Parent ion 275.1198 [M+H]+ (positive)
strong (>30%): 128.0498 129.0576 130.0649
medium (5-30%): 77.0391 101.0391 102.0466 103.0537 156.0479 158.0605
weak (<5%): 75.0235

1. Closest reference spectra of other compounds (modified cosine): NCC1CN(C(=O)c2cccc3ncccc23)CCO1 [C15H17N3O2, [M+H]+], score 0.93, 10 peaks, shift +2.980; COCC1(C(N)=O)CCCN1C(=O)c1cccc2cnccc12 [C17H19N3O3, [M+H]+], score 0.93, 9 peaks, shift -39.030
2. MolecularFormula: C15H15FN2O2
3. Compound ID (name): [(2S,4S)-4-fluoro-1-(isoquinoline-8-carbonyl)pyrrolidin-2-yl]methanol
4. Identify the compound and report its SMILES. c1(C(=O)N2CC(F)CC2CO)cccc2ccncc12
5. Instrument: Bruker timsTOF Pro 2
6. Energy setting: 60 eV
7. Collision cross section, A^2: 160.4
